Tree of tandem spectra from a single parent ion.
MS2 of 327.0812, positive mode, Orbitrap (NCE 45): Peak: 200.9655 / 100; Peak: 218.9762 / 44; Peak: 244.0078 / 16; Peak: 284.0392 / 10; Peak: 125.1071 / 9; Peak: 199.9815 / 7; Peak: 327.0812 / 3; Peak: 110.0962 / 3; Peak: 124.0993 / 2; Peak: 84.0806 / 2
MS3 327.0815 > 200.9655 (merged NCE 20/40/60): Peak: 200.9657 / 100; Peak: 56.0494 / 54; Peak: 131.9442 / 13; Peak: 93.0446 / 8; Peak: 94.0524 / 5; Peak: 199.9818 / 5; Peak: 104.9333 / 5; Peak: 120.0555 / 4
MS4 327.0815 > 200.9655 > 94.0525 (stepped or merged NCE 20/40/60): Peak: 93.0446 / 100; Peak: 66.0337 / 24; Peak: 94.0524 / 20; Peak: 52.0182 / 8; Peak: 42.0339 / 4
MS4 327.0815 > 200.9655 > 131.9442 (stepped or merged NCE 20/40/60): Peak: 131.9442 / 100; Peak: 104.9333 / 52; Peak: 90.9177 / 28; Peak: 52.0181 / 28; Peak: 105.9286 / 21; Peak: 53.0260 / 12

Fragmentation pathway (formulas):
C13H20BrN4O+ -(C7H14N2)-> C6H6BrN2O+ -(CBrO)-> C5H6N2+
Adduct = [M+H]+
Formula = C13H19BrN4O
Smiles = Cc1c(Br)c(C(=O)N2CCN3CCCC3C2)nn1C
